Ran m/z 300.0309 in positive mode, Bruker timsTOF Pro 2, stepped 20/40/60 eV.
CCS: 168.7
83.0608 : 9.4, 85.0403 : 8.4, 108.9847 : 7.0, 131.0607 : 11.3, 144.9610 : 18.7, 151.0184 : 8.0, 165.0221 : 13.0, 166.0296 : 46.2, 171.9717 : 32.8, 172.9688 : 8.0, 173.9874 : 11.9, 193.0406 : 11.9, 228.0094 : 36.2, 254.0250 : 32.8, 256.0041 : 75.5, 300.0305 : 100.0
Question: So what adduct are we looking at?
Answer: [M+H]+
Question: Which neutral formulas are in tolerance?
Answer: C7H14Cl2F3N3S (-0.5 ppm), C12H11Cl2N3O2 (+2.6 ppm), C6H12ClF2NO8 (+5.6 ppm), C5H13ClF3N5S2 (-5.6 ppm), C9H11ClFNO7 (+9.4 ppm); 57 CHNOPSFCl formulas within 10 ppm
Question: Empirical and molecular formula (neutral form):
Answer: C12H11Cl2N3O2
Question: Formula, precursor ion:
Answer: C12H12Cl2N3O2+
Question: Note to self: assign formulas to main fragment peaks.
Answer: 256.0041 C10H8Cl2N3O+; 254.0250 C11H10Cl2N3+; 228.0094 C9H8Cl2N3+; 144.9610 C6H3Cl2+; 108.9847 C6H2Cl+
Question: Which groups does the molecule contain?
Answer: amide; alcohol; benzene ring; pyrazole; aryl chloride
Question: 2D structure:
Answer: CC(O)C(=O)Nc1cnn(-c2ccc(Cl)cc2Cl)c1
